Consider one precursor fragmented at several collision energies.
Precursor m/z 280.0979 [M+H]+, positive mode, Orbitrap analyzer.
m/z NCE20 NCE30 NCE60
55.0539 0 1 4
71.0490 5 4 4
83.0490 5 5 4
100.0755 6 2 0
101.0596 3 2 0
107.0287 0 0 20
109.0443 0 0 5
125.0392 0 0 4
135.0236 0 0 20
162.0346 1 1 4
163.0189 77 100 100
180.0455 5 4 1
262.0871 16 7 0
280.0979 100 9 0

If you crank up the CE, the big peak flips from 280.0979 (C14H15FNO4+) to 163.0189 (C9H4FO2+).
{"formula": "C14H14FNO4", "smiles": "O=C(NC1(CO)CCOC1)c1cc(F)cc2ccoc12"}
